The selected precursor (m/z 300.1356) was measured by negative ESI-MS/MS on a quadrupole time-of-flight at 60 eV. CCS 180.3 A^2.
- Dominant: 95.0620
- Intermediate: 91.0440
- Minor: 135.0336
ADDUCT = [M-H]-
CANDIDATE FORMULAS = C16H19N3O3 (+0.8 ppm), C12H23F3NO2P (+3.4 ppm), C13H26ClF2NS (-4.6 ppm), C15H24ClNO3 (-5.3 ppm), C16H22ClF2N (+6.6 ppm); 31 CHNOPSFCl formulas within 10 ppm
FORMULA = C16H19N3O3
PRECURSOR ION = C16H18N3O3-
FRAGMENTS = 95.0620 C5H7N2-, 91.0440 C6H5N-
NAME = methyl 3-[3-(3,5-dimethyl-1H-pyrazol-1-yl)propanamido]benzoate
SMILES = COC(=O)c1cccc(NC(=O)CCn2nc(C)cc2C)c1
